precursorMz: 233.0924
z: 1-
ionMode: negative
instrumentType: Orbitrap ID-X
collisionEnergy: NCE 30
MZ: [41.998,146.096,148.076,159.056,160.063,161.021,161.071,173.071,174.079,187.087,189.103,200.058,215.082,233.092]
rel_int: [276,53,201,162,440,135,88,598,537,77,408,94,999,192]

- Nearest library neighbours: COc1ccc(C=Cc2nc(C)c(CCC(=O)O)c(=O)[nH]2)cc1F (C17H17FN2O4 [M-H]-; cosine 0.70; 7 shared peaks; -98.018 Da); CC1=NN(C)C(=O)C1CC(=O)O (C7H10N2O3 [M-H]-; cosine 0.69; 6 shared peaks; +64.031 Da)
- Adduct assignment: [M-H]-
- Candidate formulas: C7H15ClN6O (+0.4 ppm), C6H15N6O2P (+1.1 ppm), C7H14F4N2O2 (+2.3 ppm), C12H14N2O3 (-3.3 ppm); 6 CHNOPSFCl formulas within 5 ppm
- What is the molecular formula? C12H14N2O3
- Annotate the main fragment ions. 215.082 C12H11N2O2-; 189.103 C11H13N2O-; 174.079 C10H10N2O-; 173.071 C10H9N2O-; 160.063 C9H8N2O-
- What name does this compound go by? 3-{trimethyl-[1,2]oxazolo[5,4-b]pyridin-5-yl}propanoic acid
- Translate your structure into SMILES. Cc1nc2onc(C)c2c(C)c1CCC(=O)O
